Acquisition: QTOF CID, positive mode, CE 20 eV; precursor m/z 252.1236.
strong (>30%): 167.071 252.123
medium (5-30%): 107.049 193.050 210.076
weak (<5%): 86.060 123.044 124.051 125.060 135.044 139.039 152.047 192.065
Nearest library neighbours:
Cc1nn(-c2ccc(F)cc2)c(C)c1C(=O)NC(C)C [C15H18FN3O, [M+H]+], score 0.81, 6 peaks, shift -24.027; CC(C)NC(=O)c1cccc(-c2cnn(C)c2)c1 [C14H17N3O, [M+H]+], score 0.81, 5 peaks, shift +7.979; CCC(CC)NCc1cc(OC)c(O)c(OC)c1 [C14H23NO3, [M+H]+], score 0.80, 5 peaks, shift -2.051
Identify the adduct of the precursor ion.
[M+H]+
State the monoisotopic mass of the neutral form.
251.1158
Which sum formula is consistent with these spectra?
C13H17NO4
Major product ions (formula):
210.076 C10H12NO4+; 193.050 C10H9O4+; 167.071 C9H11O3+; 107.049 C7H7O+; 86.060 C4H8NO+
Which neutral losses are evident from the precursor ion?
C3H6 (propene) to 210.076
SMILES:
COc1cc(C(=O)NC(C)C)cc2c1OCCO2
Which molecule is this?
8-methoxy-N-(propan-2-yl)-2,3-dihydro-1,4-benzodioxine-6-carboxamide
